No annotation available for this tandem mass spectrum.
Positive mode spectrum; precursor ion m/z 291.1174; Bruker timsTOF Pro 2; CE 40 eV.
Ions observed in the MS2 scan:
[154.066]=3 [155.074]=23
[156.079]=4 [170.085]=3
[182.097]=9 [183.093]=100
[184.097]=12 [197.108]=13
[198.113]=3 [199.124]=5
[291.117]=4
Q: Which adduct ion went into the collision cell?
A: [M+H]+
Q: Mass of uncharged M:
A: 290.1089
Q: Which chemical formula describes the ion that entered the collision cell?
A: C15H19N2O2S+
Q: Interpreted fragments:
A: 197.108 C13H13N2+, 183.093 C12H11N2+, 155.074 C11H9N+
Q: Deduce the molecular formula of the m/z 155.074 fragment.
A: C11H9N+
Q: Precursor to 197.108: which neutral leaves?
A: C2H6O2S
Q: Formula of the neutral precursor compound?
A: C15H18N2O2S
Q: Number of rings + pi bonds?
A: 8
Q: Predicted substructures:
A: sulfonamide, benzene ring, pyridine
Q: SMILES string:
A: CCS(=O)(=O)NC(C)c1ccc(-c2cccnc2)cc1
